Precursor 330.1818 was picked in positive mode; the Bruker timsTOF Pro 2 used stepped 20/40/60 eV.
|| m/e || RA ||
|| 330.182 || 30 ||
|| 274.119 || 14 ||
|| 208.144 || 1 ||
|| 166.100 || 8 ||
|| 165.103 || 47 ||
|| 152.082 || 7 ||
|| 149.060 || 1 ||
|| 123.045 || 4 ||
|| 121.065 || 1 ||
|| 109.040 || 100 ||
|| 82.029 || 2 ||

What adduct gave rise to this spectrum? [M+H]+. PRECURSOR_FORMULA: C18H24N3O3+. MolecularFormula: C18H23N3O3. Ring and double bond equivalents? 9. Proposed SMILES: CCC(C)n1ncc(C(=O)N2CCOc3cc(O)ccc3C2)c1C.
